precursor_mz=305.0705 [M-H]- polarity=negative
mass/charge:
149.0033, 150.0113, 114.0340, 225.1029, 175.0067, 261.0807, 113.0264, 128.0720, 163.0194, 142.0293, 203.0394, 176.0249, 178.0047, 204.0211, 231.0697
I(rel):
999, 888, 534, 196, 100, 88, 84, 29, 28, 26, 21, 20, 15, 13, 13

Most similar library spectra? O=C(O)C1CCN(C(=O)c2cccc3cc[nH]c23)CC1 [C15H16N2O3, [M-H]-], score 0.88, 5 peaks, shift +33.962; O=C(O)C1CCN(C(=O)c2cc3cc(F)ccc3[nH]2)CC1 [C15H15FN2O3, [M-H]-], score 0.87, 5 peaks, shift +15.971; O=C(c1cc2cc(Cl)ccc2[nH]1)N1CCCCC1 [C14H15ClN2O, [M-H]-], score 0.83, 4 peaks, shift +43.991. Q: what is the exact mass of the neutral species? 306.0771. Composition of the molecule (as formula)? C15H15ClN2O3. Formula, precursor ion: C15H14ClN2O3-. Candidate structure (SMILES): O=C(O)C1CCCCN1C(=O)c1cc2cc(Cl)ccc2[nH]1. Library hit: (2R)-1-(5-chloro-1H-indole-2-carbonyl)piperidine-2-carboxylic acid. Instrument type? Bruker timsTOF Pro 2. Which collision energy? 60 eV. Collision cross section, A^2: 169.7.
